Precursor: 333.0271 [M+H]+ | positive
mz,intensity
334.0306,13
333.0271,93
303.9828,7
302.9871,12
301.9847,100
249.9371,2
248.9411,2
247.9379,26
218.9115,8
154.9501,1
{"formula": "C12H17BrN2O2S", "fragments": "301.9847 C11H13BrNO2S+; 247.9379 C7H7BrNO2S+; 218.9115 C6H4BrO2S+", "rdbe": "5", "smiles": "CNC1CCCN(S(=O)(=O)c2ccccc2Br)C1", "instrument": "Bruker timsTOF Pro 2", "collision_energy": "20 eV", "ccs": "160.9"}
